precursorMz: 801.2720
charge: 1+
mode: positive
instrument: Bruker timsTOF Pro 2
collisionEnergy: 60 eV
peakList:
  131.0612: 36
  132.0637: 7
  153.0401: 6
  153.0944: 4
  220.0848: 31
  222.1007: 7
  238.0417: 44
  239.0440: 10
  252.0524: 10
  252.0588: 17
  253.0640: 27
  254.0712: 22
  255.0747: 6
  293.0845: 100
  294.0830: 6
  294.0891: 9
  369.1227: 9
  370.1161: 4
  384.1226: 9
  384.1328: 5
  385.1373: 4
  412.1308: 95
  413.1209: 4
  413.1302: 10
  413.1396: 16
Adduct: [2M+Na]+
Formula: C20H19N7S
Fragments: 238.0417 C11H9N3NaS+, 222.1007 C12H13N3Na+, 220.0848 C12H11N3Na+
Smiles: C=CCn1c(SCc2nnnn2-c2ccccc2)nnc1-c1ccccc1C
